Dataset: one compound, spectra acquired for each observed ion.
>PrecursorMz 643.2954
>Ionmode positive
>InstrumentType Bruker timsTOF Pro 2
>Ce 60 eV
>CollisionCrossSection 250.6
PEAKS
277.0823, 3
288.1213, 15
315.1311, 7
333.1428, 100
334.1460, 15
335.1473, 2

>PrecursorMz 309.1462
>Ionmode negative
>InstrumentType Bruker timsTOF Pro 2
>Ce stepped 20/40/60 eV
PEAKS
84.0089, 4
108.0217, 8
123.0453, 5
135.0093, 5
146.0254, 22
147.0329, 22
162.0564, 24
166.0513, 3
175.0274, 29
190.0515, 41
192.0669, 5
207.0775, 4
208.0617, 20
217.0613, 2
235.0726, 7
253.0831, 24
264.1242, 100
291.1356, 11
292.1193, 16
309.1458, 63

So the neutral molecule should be 310.1531 from 643.2954 as [2M+Na]+, 310.1535 from 309.1462 as [M-H]-.
Chemical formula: C15H22N2O5. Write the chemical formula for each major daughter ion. from the [M-H]- precursor, 264.1242 C14H18NO4-, 253.0831 C11H13N2O5-, 190.0515 C10H8NO3-, 162.0564 C9H8NO2-, 146.0254 C8H4NO2-. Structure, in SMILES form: c1cc(C(=O)NCC(O)C(N)=O)c(OCC(C)C)cc1OC.
